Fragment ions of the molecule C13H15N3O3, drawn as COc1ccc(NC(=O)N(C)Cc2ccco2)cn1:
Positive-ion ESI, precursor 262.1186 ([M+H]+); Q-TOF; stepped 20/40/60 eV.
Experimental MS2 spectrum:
<pre>
80.038	0.04
81.035	0.04
91.030	0.05
108.033	0.14
119.025	0.16
136.028	0.26
151.052	1.00
262.119	0.07
</pre>
CCS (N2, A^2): 159.8
